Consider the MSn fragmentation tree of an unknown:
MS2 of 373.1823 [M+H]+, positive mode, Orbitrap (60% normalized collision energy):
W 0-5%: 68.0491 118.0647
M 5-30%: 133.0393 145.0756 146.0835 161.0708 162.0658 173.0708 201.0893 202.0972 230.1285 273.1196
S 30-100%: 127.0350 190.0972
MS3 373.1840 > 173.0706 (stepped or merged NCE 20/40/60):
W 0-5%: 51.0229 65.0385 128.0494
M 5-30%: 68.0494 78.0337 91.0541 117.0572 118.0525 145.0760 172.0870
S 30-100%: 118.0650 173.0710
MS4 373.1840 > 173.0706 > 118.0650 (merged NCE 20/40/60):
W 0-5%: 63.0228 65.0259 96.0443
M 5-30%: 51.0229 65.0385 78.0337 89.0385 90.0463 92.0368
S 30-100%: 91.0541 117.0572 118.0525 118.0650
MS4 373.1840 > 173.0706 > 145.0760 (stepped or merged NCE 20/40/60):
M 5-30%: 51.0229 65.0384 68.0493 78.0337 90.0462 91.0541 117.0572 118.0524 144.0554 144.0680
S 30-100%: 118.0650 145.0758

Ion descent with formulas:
C20H23F2N4O+ -(C10H14F2N2)-> C10H9N2O+ -(C2HNO)-> C8H8N+
C20H23F2N4O+ -(C10H14F2N2)-> C10H9N2O+ -(CO)-> C9H9N2+
FORMULA: C20H22F2N4O
NAME: N-CYCLOPROPYL-6-(3-{[(3,4-DIFLUOROPHENYL)METHYL]AMINO}PYRROLIDIN-1-YL)PYRIDINE-3-CARBOXAMIDE
SMILES: O=C(NC1CC1)c1ccc(N2CCC(NCc3ccc(F)c(F)c3)C2)nc1
